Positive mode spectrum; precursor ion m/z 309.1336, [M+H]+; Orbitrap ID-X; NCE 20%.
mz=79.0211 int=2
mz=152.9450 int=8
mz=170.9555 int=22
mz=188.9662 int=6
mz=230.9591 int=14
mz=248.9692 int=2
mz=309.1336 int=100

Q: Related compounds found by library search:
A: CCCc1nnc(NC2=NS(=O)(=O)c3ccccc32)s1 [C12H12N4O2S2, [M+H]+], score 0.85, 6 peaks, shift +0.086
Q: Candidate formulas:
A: C16H20O6 (+1.1 ppm), C10H21FN6S2 (+3.3 ppm), C10H21N4O5P (+4.4 ppm); 19 CHNOPSFCl formulas within 5 ppm
Q: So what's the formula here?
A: C16H20O6
Q: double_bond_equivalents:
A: 7
